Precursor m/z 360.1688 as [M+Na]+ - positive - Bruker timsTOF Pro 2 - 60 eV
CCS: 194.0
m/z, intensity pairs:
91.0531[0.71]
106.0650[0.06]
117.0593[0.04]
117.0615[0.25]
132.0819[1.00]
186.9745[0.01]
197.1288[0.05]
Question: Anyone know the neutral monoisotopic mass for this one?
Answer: 337.1790
Question: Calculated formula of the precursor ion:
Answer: C20H23N3NaO2+
Question: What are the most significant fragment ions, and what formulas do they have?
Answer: 132.0819 C9H10N+, 106.0650 C7H8N+, 91.0531 C7H7+
Question: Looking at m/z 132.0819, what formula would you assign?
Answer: C9H10N+
Question: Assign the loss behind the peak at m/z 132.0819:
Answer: C11H13N2NaO2
Question: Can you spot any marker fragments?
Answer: 91.0531 = benzyl/tropylium
Question: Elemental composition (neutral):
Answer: C20H23N3O2
Question: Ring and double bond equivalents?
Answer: 11
Question: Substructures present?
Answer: methoxy, aniline nitrogen, benzene ring
Question: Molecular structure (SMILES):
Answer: COCc1ccccc1NC(C)c1nnc(-c2ccc(C)c(C)c2)o1
Question: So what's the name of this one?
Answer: N-{1-[5-(3,4-dimethylphenyl)-1,3,4-oxadiazol-2-yl]ethyl}-2-(methoxymethyl)aniline
